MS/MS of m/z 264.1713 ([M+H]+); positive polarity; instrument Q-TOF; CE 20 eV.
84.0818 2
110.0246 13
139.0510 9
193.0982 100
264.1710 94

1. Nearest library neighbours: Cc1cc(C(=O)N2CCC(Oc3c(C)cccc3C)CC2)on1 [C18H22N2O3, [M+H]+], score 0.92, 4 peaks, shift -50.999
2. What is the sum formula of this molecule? C14H21N3O2
3. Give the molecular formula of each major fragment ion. 193.0982 C10H13N2O2+; 139.0510 C6H7N2O2+; 110.0246 C5H4NO2+
4. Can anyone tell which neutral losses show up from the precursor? C4H9N (pyrrolidine) to 193.0982
5. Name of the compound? 1-(5-methyl-1,3-oxazole-4-carbonyl)-3-(pyrrolidin-1-yl)piperidine
6. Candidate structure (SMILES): Cc1ocnc1C(=O)N1CCCC(N2CCCC2)C1
